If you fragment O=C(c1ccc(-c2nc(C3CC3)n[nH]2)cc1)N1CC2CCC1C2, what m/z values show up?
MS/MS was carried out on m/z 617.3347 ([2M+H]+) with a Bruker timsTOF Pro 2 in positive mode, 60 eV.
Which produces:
| mz | RelativeIntensity |
| ---: | ---: |
| 124.0767 | 3 |
| 212.0830 | 29 |
| 309.1721 | 100 |
